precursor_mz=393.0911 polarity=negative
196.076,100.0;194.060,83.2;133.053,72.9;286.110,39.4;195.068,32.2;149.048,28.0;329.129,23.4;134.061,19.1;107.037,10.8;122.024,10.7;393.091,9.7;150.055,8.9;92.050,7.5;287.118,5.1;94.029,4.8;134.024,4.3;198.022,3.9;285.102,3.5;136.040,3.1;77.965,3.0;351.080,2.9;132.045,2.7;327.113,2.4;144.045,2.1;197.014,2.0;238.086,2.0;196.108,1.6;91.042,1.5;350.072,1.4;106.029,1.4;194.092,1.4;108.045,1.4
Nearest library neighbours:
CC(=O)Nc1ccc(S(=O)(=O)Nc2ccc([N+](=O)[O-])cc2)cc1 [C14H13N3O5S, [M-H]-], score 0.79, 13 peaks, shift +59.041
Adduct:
[M-H]-
neutral_monoisotopic_mass:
394.0987
Which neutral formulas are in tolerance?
C21H18N2O4S (-0.9 ppm), C12H20FN6O4PS (-1.2 ppm), C14H24ClN4O3PS (-2.9 ppm), C12H26O10S2 (+4.2 ppm); 96 CHNOPSFCl formulas within 5 ppm
Anyone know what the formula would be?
C21H18N2O4S
Precursor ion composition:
C21H17N2O4S-
Can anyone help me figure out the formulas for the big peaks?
198.022 C8H8NO3S-, 196.076 C13H10NO-, 194.060 C13H8NO-, 134.061 C8H8NO-, 133.053 C8H7NO-, 92.050 C6H6N-, 77.965 NO2S-
Structure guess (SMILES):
CC(=O)Nc1ccc(S(=O)(=O)Nc2ccc(C(=O)c3ccccc3)cc2)cc1
Which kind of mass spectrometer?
Orbitrap ID-X
Energy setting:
NCE 60%
